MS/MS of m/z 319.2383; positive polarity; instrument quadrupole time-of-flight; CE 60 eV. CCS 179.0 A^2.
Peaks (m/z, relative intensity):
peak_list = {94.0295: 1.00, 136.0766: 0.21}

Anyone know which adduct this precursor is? [M+H]+. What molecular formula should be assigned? C19H30N2O2. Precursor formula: C19H31N2O2+. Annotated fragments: 136.0766 C8H10NO+, 94.0295 C5H4NO+. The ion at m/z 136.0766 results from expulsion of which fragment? C11H21NO. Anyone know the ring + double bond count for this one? 6. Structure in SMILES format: CC(C)n1cccc1C(=O)N1CCCC1C1CCCCC1(C)O.
